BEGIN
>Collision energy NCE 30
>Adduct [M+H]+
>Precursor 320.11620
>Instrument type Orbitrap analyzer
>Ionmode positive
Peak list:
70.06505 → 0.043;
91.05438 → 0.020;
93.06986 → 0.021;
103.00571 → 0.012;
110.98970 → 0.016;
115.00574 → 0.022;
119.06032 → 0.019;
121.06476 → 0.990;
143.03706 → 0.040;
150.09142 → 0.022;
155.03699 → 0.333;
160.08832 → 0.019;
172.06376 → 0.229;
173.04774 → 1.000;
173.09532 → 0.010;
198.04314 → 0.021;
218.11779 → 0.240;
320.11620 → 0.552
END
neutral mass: 319.1088
precursor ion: C16H19ClN3O2+
fragments: 218.11779 C13H16NO2+, 172.06376 C7H11ClN3+, 155.03699 C7H8ClN2+, 143.03706 C6H8ClN2+, 121.06476 C8H9O+, 70.06505 C4H8N+
diagnostic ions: 91.05438 = benzyl/tropylium
formula: C16H18ClN3O2
rdbe: 9
groups: amide; methoxy; benzene ring; pyrazole; aryl chloride
smiles: COc1ccccc1CC(=O)N1CC(Cn2cc(Cl)cn2)C1
